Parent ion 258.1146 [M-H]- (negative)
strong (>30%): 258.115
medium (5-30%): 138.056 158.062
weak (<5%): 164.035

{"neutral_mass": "259.1220", "candidate_formulas": "C12H18FNO4 (-0.4 ppm), C8H17N7OS (+1.3 ppm), C6H19FN5O3P (+3.6 ppm), C9H19F2NO5 (-4.8 ppm); 8 CHNOPSFCl formulas within 5 ppm", "formula": "C12H18FNO4", "fragments": "158.062 C7H9FNO2-; 138.056 C7H8NO2-", "neutral_losses": "C5H8O2 (a Boc group, as isobutene + CO2) to 158.062", "rdbe": "4", "smiles": "CC(C)(C)OC(=O)N1C2CC(F)C(C2)C1C(=O)O", "instrument": "Orbitrap ID-X", "collision_energy": "20% (normalized)"}
